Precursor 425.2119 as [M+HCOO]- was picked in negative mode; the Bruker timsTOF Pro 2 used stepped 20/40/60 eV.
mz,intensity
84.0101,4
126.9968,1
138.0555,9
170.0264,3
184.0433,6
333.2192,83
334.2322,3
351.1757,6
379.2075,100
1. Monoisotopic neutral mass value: 380.2134
2. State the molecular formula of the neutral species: C20H32N2O3S
3. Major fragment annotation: 379.2075 C20H31N2O3S-; 333.2192 C19H29N2O3-; 138.0555 C7H8NO2-
4. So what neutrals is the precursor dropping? CH2O2 (formic acid from the adduct) to 379.2075
5. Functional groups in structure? amide, imide, thioether
6. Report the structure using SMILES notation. CCC(C)(C)C1CCC(NC(=O)CN2C(=O)CC3(CCSC3)C2=O)CC1
7. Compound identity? 2-{6,8-dioxo-2-thia-7-azaspiro[4.4]nonan-7-yl}-N-[4-(2-methylbutan-2-yl)cyclohexyl]acetamide
